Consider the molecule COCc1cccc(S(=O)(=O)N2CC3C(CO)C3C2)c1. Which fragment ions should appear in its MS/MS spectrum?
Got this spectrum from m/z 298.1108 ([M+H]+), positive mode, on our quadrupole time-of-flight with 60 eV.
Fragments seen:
89.0393:999[C7H5+] 77.0394:147[C6H5+] 91.0550:144[C7H7+] 79.0550:49[C6H7+] 115.0550:25
Ion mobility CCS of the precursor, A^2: 167.8
